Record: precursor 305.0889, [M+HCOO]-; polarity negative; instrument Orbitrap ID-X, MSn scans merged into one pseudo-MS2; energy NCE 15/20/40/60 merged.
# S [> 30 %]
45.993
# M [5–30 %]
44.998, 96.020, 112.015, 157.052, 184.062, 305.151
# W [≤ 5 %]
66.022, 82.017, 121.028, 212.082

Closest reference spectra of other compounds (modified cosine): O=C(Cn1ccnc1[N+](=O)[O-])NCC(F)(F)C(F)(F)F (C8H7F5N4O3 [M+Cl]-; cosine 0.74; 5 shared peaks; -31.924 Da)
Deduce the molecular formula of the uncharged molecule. C12H12N4O3
Peak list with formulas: 112.015 C3H2N3O2-, 96.020 C3H2N3O-, 82.017 C3H2N2O-, 45.993 NO2-
Unsaturation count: 9
Compound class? Organic 1,3-dipolar compounds > Allyl-type 1,3-dipolar organic compounds > Organic nitro compounds
Can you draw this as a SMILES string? O=C(Cn1ccnc1[N+](=O)[O-])NCc1ccccc1
Any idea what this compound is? Benznidazole
